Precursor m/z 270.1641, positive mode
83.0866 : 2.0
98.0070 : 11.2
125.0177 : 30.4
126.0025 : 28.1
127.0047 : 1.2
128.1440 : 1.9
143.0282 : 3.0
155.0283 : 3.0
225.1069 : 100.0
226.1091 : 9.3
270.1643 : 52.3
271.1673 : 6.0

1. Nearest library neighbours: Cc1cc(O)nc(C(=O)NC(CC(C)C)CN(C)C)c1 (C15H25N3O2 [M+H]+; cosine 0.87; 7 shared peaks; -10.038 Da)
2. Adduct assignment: [M+H]+
3. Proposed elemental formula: C13H23N3OS
4. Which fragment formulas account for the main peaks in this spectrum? 225.1069 C11H17N2OS+, 143.0282 C5H7N2OS+, 126.0025 C5H4NOS+, 125.0177 C5H5N2S+, 98.0070 C4H4NS+
5. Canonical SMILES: CCC(C)C(CN(C)C)NC(=O)c1cc(C)sn1
6. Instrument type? Bruker timsTOF Pro 2
7. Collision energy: 20/40/60 eV combined
8. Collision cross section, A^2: 166.4
